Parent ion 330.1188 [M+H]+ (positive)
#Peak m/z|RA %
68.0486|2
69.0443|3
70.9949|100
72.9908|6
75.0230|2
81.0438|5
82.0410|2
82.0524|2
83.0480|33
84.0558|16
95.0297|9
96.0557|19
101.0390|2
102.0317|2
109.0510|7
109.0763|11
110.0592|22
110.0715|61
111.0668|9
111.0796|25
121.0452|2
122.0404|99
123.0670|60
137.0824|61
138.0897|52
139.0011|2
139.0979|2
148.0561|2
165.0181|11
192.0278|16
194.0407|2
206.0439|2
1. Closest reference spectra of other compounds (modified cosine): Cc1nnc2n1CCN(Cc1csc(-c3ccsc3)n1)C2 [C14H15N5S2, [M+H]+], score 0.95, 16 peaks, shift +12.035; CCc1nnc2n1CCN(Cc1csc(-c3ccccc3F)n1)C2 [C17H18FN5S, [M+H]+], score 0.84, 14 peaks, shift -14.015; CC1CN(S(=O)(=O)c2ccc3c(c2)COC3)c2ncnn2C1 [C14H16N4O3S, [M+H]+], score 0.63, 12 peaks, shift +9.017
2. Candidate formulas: C11H19F3N3O3P (-0.3 ppm), C16H16FN5S (+1.5 ppm), C10H18F3N5O2S (-5.5 ppm); 54 CHNOPSFCl formulas within 10 ppm
3. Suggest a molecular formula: C16H16FN5S
4. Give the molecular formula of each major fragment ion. 138.0897 C6H10N4+, 137.0824 C6H9N4+, 123.0670 C5H7N4+, 111.0796 C5H9N3+, 110.0715 C5H8N3+, 110.0592 C4H6N4+, 96.0557 C4H6N3+, 83.0480 C3H5N3+
5. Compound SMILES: c1cc(-c2nc(CN3CCn4c(C)nnc4C3)cs2)ccc1F
6. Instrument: Bruker timsTOF Pro 2
7. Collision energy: 60 eV
8. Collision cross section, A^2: 168.7
